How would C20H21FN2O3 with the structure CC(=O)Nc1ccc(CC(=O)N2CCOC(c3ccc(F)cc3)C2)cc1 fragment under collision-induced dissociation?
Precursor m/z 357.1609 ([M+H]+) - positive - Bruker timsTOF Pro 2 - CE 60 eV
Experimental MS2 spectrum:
# mz;RelativeIntensity;assignment
77.0394;40;
79.0550;29;
103.0547;36;C8H7+
106.0655;1000;C7H8N+
109.0452;69;C7H6F+
137.0646;56;C8H8FN+
